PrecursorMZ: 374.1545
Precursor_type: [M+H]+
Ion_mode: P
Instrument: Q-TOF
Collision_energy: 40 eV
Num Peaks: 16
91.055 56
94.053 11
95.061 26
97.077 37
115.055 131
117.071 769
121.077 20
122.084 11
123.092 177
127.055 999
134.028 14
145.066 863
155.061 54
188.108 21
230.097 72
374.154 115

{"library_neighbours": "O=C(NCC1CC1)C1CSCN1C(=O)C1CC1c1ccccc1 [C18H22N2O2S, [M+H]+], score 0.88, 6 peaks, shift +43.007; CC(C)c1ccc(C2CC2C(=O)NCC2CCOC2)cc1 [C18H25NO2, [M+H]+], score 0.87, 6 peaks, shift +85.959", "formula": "C19H23N3O3S", "fragments": "145.066 C10H9O+, 127.055 C10H7+, 123.092 C7H11N2+, 117.071 C9H9+, 115.055 C9H7+", "diagnostic_ions": "91.055 = benzyl/tropylium", "groups": "amide, sulfone, benzene ring, pyrazole", "smiles": "CCn1cc(C2CS(=O)(=O)CCN2C(=O)C2CC2c2ccccc2)cn1"}
